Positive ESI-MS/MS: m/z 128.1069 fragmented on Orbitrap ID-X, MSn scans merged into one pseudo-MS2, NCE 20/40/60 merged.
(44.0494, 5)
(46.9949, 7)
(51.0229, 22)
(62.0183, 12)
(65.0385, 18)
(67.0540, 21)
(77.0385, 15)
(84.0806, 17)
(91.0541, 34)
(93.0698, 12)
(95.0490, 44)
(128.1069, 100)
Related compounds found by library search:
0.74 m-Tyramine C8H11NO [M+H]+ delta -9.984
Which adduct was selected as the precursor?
[M+H]+
Which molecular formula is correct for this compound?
C7H13NO
Telltale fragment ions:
84.0806 = tetrahydropyridinium (piperidine type)
To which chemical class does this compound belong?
Tropane alkaloids
NPClassifier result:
Alkaloids / Ornithine alkaloids
Can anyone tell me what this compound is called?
Nortropine
Putative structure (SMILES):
OC1CC2CCC(C1)N2
Where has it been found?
Morus alba, Forsythia koreana
